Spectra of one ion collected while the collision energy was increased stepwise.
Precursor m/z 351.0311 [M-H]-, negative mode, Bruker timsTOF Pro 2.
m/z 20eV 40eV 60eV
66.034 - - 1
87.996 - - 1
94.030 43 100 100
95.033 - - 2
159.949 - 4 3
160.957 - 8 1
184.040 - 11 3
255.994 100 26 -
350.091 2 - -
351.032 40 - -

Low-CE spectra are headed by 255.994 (C11H8Cl2NO2-); high-CE spectra are headed by 94.030 (C5H4NO-).
Q: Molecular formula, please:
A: C16H14Cl2N2O3
Q: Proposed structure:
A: O=C(c1c(O)cc(Cl)cc1Cl)N1CCC(Oc2cccnc2)C1
Q: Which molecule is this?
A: 3,5-dichloro-2-[3-(pyridin-3-yloxy)pyrrolidine-1-carbonyl]phenol
